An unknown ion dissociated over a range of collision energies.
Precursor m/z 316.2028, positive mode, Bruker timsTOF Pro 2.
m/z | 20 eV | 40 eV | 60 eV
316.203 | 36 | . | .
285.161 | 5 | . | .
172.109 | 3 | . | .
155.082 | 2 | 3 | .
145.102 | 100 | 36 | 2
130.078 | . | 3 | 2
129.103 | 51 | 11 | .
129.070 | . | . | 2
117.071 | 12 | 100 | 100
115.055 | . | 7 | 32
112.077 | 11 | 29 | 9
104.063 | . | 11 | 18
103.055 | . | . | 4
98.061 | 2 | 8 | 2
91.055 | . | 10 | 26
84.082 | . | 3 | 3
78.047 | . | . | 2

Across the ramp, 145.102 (C11H13+) is the base peak at the low end and 117.071 (C9H9+) at the high end.
Which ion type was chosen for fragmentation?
[M+H]+
Interpreted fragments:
145.102 C11H13+, 129.103 C6H13N2O+, 117.071 C9H9+, 115.055 C9H7+, 112.077 C6H10NO+, 104.063 C8H8+, 91.055 C7H7+
Assigned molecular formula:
C18H25N3O2
Top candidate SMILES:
CN1CC(NC(=O)NCc2ccc(C3CCC3)cc2)CCC1=O
